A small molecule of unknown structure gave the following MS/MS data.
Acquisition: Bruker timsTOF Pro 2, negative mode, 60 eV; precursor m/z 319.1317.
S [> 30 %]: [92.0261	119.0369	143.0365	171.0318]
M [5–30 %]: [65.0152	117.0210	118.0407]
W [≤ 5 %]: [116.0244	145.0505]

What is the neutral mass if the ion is [M-H]-? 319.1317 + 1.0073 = 320.1390 Da.
Considering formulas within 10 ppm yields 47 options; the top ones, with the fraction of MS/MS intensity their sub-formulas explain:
C17H16N6O +1.3 ppm, 100%
C13H21FN2O6 +1.9 ppm, 100%
C16H20N2O5 +5.5 ppm, 100%
Product-ion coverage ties C17H16N6O with C16H20N2O5; formula assigned as C17H16N6O (+1.3 ppm, RDBE 13).
Working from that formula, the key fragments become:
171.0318 C8H3N4O-, loss of C9H12N2
145.0505 C7H5N4-, loss of C10H10N2O
143.0365 C7H3N4-, loss of C10H12N2O
119.0369 C5H3N4-, loss of C12H12N2O
118.0407 C6H4N3-, loss of C11H11N3O
117.0210 C5HN4-, loss of C12H14N2O
92.0261 C4H2N3-, loss of C13H13N3O
Interpreted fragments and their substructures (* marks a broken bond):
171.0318 *C(=O)CC(*)Nc1cnc(C#N)cn1
145.0505 *CC(*)Nc1cnc(C#N)cn1
143.0365 *CC(*)Nc1cnc(C#N)cn1
119.0369 *Nc1cnc(C#N)cn1
Record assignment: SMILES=N#Cc1cnc(NC2CC(=O)N(C3CC3)C2c2cccnc2)cn1; formula=C17H16N6O
